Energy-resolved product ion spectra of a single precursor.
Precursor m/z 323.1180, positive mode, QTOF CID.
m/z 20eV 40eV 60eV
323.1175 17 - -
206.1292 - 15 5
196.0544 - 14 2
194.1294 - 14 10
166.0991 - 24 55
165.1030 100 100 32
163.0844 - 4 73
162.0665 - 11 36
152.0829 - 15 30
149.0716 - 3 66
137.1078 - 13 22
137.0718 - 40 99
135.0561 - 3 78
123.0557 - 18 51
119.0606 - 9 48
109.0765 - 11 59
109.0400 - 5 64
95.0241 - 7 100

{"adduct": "[M+H]+", "formula": "C14H18N4O3S", "smiles": "CCn1cc(C(=O)NCc2nc(C(=O)O)cs2)c(C(C)C)n1", "name": "2-({[1-ethyl-3-(propan-2-yl)-1H-pyrazol-4-yl]formamido}methyl)-1,3-thiazole-4-carboxylic acid"}
